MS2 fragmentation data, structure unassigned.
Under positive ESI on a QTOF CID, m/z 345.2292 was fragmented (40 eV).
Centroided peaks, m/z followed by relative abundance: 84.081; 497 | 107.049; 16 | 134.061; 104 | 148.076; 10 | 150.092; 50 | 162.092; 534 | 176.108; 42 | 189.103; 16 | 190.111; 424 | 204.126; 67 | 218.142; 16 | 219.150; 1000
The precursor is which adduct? [M+H]+. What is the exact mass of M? 344.2212. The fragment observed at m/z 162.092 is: C10H12NO+. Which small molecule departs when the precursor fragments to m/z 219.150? C6H10N2O. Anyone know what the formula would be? C19H28N4O2. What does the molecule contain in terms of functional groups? methoxy, tertiary amine, aniline nitrogen, benzene ring, piperazine. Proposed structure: COc1cccc(N2CCN(C(C)c3nnc(CC(C)C)o3)CC2)c1.
